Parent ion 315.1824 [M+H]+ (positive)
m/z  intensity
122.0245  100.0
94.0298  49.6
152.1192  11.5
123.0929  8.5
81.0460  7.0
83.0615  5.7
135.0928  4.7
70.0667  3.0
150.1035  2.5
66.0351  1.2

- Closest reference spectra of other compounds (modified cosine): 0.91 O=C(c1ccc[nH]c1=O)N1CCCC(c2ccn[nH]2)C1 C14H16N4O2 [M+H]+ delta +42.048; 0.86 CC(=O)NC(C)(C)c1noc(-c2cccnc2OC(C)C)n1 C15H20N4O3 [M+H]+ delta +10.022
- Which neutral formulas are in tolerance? C14H23FN4O3 (-0.9 ppm), C15H27N2O3P (-2.6 ppm), C17H22N4O2 (+2.7 ppm), C10H19FN10O (+7.6 ppm), C14H23F5N2 (-9.6 ppm); 27 CHNOPSFCl formulas within 10 ppm
- Provide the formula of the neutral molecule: C17H22N4O2
- SMILES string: CC(C)Oc1ccc(C(=O)N2CCCC(c3ccn[nH]3)C2)cn1
- Instrument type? Bruker timsTOF Pro 2
- Collision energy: 60 eV
- CCS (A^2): 180.1
